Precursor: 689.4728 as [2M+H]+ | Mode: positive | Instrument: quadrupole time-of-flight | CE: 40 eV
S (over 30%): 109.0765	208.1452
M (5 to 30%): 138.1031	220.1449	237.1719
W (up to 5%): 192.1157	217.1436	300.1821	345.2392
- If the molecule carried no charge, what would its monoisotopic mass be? 344.2325
- Neutral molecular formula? C18H28N6O
- SMILES: CCN1C(=O)CCC(CNCc2c(C)n[nH]c2C)C1c1cnn(C)c1
